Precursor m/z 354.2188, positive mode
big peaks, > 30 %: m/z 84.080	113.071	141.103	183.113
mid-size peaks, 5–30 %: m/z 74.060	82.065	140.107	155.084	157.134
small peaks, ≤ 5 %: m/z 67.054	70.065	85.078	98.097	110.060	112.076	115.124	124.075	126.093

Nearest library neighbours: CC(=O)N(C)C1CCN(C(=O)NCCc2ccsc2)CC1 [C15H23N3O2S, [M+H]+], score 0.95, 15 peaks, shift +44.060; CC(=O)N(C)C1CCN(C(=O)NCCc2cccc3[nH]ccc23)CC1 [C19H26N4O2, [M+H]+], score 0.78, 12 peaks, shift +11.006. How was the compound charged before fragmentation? [M+H]+. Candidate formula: C21H27N3O2. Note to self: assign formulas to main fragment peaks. 183.113 C9H15N2O2+, 157.134 C8H17N2O+, 155.084 C12H11+, 141.103 C7H13N2O+, 113.071 C5H9N2O+, 84.080 C5H10N+, 82.065 C5H8N+, 74.060 C3H8NO+. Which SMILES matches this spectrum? CC(=O)N(C)C1CCN(C(=O)NCCc2cccc3ccccc23)CC1. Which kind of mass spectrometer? Bruker timsTOF Pro 2. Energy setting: 40 eV. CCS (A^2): 179.9.
